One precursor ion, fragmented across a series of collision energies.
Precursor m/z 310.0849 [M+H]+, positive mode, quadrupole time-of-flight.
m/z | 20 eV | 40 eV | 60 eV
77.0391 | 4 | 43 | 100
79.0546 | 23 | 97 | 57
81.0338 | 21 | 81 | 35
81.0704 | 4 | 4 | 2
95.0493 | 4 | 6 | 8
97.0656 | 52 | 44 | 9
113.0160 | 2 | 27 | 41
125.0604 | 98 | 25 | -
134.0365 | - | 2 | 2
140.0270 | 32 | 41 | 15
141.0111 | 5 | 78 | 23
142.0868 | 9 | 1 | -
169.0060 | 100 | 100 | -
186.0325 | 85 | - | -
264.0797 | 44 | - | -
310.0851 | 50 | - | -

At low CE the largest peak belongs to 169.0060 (C8H6ClO2+); by high CE, 77.0391 (C6H5+) is largest.
Fragments: 264.0797 C14H15ClNO2+, 186.0325 C8H9ClNO2+, 169.0060 C8H6ClO2+, 141.0111 C7H6ClO+, 140.0270 C7H7ClN+, 125.0604 C7H9O2+, 113.0160 C6H6Cl+, 97.0656 C6H9O+
Formula: C15H16ClNO4
Name: 2-(4-chlorophenyl)-2-({7-oxabicyclo[2.2.1]heptan-2-yl}formamido)acetic acid
Smiles: O=C(O)C(NC(=O)C1CC2CCC1O2)c1ccc(Cl)cc1
